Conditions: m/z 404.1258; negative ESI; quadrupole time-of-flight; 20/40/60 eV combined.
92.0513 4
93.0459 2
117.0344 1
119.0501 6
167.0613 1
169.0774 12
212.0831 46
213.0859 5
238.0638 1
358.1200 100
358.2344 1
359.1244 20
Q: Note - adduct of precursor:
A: [M+HCOO]-
Q: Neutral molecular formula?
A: C21H17N3O3
Q: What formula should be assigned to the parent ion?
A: C22H18N3O5-
Q: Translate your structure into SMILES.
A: O=C(Nc1ccncc1)c1cccc(NC(=O)C2Cc3ccccc3O2)c1
Q: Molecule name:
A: N-{3-[(pyridin-4-yl)carbamoyl]phenyl}-2,3-dihydro-1-benzofuran-2-carboxamide
